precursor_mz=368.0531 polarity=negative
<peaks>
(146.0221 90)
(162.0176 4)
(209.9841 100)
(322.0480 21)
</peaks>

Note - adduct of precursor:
[M+HCOO]-
Uncharged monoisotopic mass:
323.0551
Which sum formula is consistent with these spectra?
C11H12F3N3O3S
Identify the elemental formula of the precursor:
C12H13F3N3O5S-
Structural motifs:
lactam; sulfonamide; pyridine; piperazine; trifluoromethyl
What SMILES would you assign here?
CC1C(=O)NCCN1S(=O)(=O)c1ccc(C(F)(F)F)nc1
What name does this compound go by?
3-methyl-4-{[6-(trifluoromethyl)pyridin-3-yl]sulfonyl}piperazin-2-one
Instrument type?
Bruker timsTOF Pro 2
CE:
stepped 20/40/60 eV
CCS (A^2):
170.1
